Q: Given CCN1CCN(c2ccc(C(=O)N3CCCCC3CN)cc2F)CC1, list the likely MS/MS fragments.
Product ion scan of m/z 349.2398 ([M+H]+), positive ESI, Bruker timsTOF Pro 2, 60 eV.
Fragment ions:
123.025 = 100 = C7H4FO+ | 192.106 = 80 = C11H13FN2+ | 164.051 = 68 = C9H7FNO+ | 235.125 = 63 = C13H16FN2O+ | 136.033 = 46 | 178.091 = 35 = C10H11FN2+ | 95.030 = 33 = C6H4F+ | 151.079 = 25 = C9H10FN+
